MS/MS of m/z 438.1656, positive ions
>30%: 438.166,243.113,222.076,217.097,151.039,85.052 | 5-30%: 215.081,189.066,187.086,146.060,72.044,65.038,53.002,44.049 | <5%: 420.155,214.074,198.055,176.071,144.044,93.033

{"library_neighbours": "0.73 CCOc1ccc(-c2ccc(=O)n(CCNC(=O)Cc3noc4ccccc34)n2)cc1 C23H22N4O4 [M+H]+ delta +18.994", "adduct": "[M+H]+", "formula": "C23H23N3O6", "precursor_ion": "C23H24N3O6+", "groups": "amide; benzene ring", "smiles": "CCOc1ccc(-c2ccc(=O)n(CCNC(=O)COc3ccc4c(c3)OCO4)n2)cc1", "instrument": "Orbitrap ID-X, MSn scans merged into one pseudo-MS2", "collision_energy": "merged NCE 20/30/40/60"}
